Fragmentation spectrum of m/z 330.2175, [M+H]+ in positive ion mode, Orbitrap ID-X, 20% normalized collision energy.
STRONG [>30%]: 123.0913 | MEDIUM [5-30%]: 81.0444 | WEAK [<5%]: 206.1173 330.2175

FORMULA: C19H27N3O2
FRAGMENTS: 123.0913 C7H11N2+; 81.0444 C4H5N2+
RDBE: 8
SMILES: COc1cc2c(cc1OC)CCN(Cc1cnn(C(C)C)c1)CC2
